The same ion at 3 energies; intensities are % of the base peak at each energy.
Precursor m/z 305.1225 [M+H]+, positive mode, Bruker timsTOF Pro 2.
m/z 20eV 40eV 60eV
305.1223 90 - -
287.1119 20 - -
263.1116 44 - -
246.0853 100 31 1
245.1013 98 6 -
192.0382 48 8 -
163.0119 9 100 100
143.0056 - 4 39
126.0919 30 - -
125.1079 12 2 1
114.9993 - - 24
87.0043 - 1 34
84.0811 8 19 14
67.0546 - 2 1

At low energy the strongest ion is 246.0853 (C10H11F3N3O+), but at high energy 163.0119 (C5H2F3N2O+) outgrows it.
Major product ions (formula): 287.1119 C12H14F3N4O+, 263.1116 C10H14F3N4O+, 246.0853 C10H11F3N3O+, 245.1013 C10H12F3N4+, 192.0382 C6H5F3N3O+, 163.0119 C5H2F3N2O+, 143.0056 C5HF2N2O+, 126.0919 C7H12NO+. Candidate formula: C12H15F3N4O2. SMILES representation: CC(=O)NCC1CCCN1C(=O)c1cc(C(F)(F)F)n[nH]1.
